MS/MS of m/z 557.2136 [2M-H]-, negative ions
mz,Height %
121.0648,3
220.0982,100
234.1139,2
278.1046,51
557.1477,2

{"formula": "C14H17NO5", "precursor_ion": "C28H33N2O10-", "fragments": "278.1046 C14H16NO5-; 220.0982 C12H14NO3-; 121.0648 C8H9O-", "rdbe": "7", "smiles": "Cc1cc(OCC(=O)O)ccc1NC(=O)C1CCCO1", "name": "2-{3-methyl-4-[(2S)-oxolane-2-amido]phenoxy}acetic acid", "instrument": "Bruker timsTOF Pro 2", "collision_energy": "40 eV", "ccs": "220.7"}
